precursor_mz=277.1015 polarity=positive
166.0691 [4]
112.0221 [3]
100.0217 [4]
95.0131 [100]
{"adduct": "[M+H]+", "candidate_formulas": "C11H17FN2O3S (-0.6 ppm), C9H11F3N6O (-1.5 ppm), C14H16N2O2S (+3.5 ppm), C6H12F4N6O2 (-5.7 ppm), C8H16ClF3N4O (-8.1 ppm); 37 CHNOPSFCl formulas within 10 ppm", "formula": "C14H16N2O2S", "fragments": "166.0691 C9H12NS+, 112.0221 C5H6NS+, 100.0217 C4H6NS+, 95.0131 C5H3O2+", "smiles": "Cc1csc(C2CCCCN2C(=O)c2ccoc2)n1", "name": "1-(furan-3-carbonyl)-2-(4-methyl-1,3-thiazol-2-yl)piperidine", "instrument": "Bruker timsTOF Pro 2", "collision_energy": "40 eV", "ccs": "158.1"}
